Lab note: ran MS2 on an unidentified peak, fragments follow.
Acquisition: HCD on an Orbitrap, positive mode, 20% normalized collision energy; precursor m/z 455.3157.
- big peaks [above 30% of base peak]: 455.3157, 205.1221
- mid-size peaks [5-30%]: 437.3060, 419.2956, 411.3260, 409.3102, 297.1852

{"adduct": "[M+H]+", "formula": "C29H42O4", "smiles": "C=C(CCC(C)C1CCC2C3=C(C(=O)CC21C)C1(C)CCC(=O)C(C)C1CC3)C(C)C(=O)O", "name": "Antcin A", "main_family": "Polyporaceae"}
